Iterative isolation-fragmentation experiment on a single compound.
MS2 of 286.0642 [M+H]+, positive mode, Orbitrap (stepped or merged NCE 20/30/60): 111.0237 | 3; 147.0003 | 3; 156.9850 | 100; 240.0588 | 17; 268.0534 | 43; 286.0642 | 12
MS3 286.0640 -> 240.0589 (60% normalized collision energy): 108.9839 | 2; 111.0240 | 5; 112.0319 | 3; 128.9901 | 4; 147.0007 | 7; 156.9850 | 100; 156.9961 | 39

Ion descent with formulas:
C13H14ClFNO3+ -(CH2O2)-> C12H12ClFNO+
{"formula": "C13H13ClFNO3", "smiles": "O=C(O)C1CCCN(C(=O)c2cc(Cl)ccc2F)C1"}
